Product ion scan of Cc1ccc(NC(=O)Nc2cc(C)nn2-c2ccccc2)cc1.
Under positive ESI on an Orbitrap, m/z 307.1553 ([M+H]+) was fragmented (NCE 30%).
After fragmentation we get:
106.0650[2] <C7H8N+> | 108.0806[9] <C7H10N+> | 133.0758[4] <C8H9N2+> | 174.1025[100] <C10H12N3+> | 200.0817[99] <C11H10N3O+>
307.1551[7] <C18H19N4O+>
